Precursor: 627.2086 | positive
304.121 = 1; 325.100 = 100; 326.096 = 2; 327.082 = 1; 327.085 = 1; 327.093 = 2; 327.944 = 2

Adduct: [2M+Na]+
Formula: C16H18N2O2S
Instrument: Bruker timsTOF Pro 2
Collision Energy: 20 eV
Ccs: 259.5
